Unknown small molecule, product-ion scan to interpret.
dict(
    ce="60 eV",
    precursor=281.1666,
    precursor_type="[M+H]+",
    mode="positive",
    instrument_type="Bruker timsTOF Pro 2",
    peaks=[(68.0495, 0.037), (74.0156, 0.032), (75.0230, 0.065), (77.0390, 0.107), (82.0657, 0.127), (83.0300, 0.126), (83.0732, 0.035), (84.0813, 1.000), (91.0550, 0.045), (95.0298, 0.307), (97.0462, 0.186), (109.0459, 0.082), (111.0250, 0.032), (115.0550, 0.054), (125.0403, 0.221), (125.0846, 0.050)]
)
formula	C15H21FN2O2
name	1-[2-(aminomethyl)pyrrolidin-1-yl]-4-(2-fluorophenoxy)butan-1-one
smiles	NCC1CCCN1C(=O)CCCOc1ccccc1F
